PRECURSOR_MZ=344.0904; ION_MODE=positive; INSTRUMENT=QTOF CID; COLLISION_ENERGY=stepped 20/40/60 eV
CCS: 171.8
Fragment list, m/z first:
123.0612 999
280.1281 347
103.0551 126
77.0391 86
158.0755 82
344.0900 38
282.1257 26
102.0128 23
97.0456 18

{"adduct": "[M+H]+", "formula": "C14H18FN3O2S2", "groups": "aniline nitrogen; sulfonamide; benzene ring; aryl fluoride", "smiles": "CC(C)(C)c1nnc(NS(=O)(=O)Cc2ccc(C)cc2F)s1"}
